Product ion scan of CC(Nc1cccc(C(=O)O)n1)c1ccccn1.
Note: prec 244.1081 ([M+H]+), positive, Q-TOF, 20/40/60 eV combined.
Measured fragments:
"Peak","mz","int (%)","Annotation"
"1","77.039","3.5","C6H5+"
"2","78.034","28.8","C5H4N+"
"3","93.045","12.5","C5H5N2+"
"4","106.066","100.0","C7H8N+"
"5","121.040","8.8","C6H5N2O+"
"6","139.051","7.4","C6H7N2O2+"
"7","198.103","25.5","C12H12N3+"
"8","226.098","3.0","C13H12N3O+"
"9","244.109","27.4","C13H14N3O2+"
